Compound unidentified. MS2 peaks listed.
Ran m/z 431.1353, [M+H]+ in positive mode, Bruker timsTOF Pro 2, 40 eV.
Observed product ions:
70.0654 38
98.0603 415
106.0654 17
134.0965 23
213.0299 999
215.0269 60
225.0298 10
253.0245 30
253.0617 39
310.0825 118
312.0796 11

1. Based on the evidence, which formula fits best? C21H20F2N4O2S
2. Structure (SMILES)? c1cc(-c2csc(NC(=O)CNC(C)(C)C(=O)Nc3ccccc3)n2)cc(F)c1F
